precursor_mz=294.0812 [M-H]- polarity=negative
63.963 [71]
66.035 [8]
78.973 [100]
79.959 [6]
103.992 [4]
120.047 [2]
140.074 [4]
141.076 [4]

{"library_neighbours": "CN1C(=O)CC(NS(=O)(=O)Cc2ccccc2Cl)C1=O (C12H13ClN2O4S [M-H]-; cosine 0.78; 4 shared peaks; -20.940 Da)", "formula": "C14H17NO4S", "smiles": "O=C(O)C1CC1C1CC1NS(=O)(=O)Cc1ccccc1", "name": "(1RS,1'RS&,2RS,2'RS&)-2'-(phenylmethanesulfonamido)-[1,1'-bi(cyclopropane)]-2-carboxylic acid", "instrument": "Bruker timsTOF Pro 2", "collision_energy": "60 eV", "ccs": "162.7"}
